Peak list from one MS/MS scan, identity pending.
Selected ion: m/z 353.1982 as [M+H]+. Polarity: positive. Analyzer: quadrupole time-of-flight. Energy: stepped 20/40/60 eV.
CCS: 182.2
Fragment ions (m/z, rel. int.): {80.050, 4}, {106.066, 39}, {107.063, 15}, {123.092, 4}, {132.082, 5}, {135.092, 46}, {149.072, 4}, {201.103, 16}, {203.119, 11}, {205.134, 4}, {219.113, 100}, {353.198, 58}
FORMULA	C20H24N4O2
SMILES	C1CC(=O)N(CC)C(c2ccncc2)C1C(=O)NCc1ncccc1C
